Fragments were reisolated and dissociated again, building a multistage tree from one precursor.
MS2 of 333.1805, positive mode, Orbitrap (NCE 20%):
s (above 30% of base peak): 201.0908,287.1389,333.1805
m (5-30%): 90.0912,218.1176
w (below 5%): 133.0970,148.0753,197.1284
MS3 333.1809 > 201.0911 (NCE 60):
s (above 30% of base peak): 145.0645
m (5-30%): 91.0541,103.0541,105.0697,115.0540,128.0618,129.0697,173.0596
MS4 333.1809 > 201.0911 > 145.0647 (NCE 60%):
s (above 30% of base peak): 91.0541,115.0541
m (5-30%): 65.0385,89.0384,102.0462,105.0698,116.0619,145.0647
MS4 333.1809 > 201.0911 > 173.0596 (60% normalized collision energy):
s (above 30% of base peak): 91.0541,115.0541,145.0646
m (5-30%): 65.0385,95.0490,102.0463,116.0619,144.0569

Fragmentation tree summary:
C18H25N2O4+ -(C5H12N2O2)-> C13H13O2+ -(C3H4O)-> C10H9O+
C18H25N2O4+ -(C5H12N2O2)-> C13H13O2+ -(C2H4)-> C11H9O2+
{"adduct": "[M+H]+", "formula": "C18H24N2O4", "smiles": "CCOCCN1C(=O)NC2c3cc(C)ccc3OC13CCCOC23"}
